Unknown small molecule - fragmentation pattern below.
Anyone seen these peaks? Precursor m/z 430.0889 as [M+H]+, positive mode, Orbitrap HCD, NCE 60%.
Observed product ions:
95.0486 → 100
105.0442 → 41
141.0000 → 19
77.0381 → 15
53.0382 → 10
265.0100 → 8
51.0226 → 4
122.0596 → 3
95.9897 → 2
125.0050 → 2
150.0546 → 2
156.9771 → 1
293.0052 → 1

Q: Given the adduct [M+H]+, what is the neutral mass? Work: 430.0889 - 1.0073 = 429.0816 Da.
Within 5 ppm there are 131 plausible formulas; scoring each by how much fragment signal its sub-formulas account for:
C20H19N3O4S2 -0.2 ppm, 100%
C14H18F3N3O7S -0.3 ppm, 100%
C16H15F3N5O4P +0.6 ppm, 100%
C18H13F2N7O2S -0.8 ppm, 99%
C12H12F5N7O5 -0.9 ppm, 99%
Equal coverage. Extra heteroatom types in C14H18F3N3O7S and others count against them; C20H19N3O4S2 stands (-0.2 ppm, RDBE 13).
Going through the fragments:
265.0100 C11H9N2O2S2+, loss of C9H11NO2
141.0000 C6H5O2S+, loss of C14H15N3O2S
122.0596 C7H8NO+, loss of C13H12N2O3S2
95.0486 C6H7O+, loss of C14H13N3O3S2
77.0381 C6H5+, loss of C14H15N3O4S2; phenyl
Pieces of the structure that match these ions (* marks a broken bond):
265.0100 *CSc1ccc(S(=O)(=O)c2ccccc2)nn1
141.0000 *S(=O)(=O)c1ccccc1
122.0596 *COc1ccc(N*)cc1
95.0486 *Oc1ccc(*)cc1
So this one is 2-{[6-(BENZENESULFONYL)PYRIDAZIN-3-YL]SULFANYL}-N-(4-ETHOXYPHENYL)ACETAMIDE, C20H19N3O4S2, with SMILES CCOc1ccc(NC(=O)CSc2ccc(S(=O)(=O)c3ccccc3)nn2)cc1.
